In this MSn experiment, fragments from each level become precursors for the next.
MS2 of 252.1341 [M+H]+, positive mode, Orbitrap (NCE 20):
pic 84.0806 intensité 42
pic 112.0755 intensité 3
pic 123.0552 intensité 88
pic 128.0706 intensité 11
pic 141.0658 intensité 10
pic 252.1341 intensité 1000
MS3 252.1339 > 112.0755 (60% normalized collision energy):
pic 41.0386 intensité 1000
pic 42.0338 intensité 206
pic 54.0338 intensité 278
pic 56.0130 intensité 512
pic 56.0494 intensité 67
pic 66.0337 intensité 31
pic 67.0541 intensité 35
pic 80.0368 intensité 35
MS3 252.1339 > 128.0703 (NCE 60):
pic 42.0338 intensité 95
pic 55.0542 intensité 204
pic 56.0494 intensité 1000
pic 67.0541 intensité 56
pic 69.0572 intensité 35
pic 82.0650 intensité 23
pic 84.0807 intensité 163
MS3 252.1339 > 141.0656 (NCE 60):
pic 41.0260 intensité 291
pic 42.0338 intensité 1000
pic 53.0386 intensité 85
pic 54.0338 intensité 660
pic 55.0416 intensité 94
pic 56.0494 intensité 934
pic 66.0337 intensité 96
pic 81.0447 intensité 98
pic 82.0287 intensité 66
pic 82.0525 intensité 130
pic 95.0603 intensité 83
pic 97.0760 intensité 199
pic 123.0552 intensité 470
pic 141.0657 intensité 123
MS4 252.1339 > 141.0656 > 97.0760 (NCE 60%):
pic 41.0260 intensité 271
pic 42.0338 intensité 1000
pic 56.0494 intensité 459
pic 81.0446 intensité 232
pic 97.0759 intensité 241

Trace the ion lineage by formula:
C12H18N3O3+ -(C6H8N2O2)-> C6H10NO+
C12H18N3O3+ -(C6H8N2O)-> C6H10NO2+
Formula: C12H17N3O3
Can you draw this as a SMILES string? Cc1cc(C(=O)N2CCCCC2C(=O)O)n(C)n1
